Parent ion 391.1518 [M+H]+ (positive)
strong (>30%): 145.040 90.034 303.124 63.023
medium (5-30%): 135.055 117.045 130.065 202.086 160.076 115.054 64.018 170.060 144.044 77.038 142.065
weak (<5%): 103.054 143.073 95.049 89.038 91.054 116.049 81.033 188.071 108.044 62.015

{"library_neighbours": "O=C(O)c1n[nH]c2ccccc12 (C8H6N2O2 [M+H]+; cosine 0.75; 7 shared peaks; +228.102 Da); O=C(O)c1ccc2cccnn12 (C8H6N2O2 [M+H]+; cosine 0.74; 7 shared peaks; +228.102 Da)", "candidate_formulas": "C13H23F4N4O3P (+0.3 ppm), C20H18N6O3 (+1.2 ppm), C18H20F2N6S (+1.8 ppm); 68 CHNOPSFCl formulas within 5 ppm", "formula": "C20H18N6O3", "diagnostic_ions": "130.065 = indolylmethyl (quinolinium); 77.038 = phenyl", "class": "Benzoic acids and derivatives", "smiles": "COC(=O)C(Cc1c[nH]c2ccccc12)NC(=O)c1cccc(-n2cnnn2)c1", "instrument": "Orbitrap ID-X, MSn scans merged into one pseudo-MS2", "collision_energy": "NCE 15/20/40/60 merged"}
